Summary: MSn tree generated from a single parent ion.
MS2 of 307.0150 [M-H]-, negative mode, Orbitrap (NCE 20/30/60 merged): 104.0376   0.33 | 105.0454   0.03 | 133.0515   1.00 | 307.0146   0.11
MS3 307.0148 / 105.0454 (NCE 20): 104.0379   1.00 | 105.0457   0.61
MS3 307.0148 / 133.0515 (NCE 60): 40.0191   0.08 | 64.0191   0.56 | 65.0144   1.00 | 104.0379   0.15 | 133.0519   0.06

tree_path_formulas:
C13H9Cl2N4O-, minus C7H4Cl2O gives C6H5N4-
FORMULA: C13H10Cl2N4O
SMILES: Oc1c(Cl)cc(Cl)cc1CNc1ccc2n[nH]nc2c1
